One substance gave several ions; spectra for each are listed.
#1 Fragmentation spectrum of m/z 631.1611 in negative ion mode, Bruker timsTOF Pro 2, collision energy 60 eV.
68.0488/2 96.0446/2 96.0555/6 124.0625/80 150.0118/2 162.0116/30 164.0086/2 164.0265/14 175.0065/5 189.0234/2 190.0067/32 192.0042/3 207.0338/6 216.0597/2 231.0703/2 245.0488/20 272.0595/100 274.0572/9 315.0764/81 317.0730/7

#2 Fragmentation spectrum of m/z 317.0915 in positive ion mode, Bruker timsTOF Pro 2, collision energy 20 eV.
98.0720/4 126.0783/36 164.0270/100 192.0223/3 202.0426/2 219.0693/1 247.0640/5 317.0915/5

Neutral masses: 316.0842 from 631.1611 as [2M-H]-; 316.0842 from 317.0915 as [M+H]+.
Formula: C14H13ClN6O
Fragments: from the [M+H]+ precursor, 247.0640 C13H12ClN2O+, 192.0223 C10H7ClNO+, 164.0270 C9H7ClN+, 126.0783 C4H8N5+
Smiles: O=C(Cc1c[nH]c2cc(Cl)ccc12)NC1(c2nnn[nH]2)CC1
Name: 2-(6-chloro-1H-indol-3-yl)-N-[1-(1H-1,2,3,4-tetrazol-5-yl)cyclopropyl]acetamide
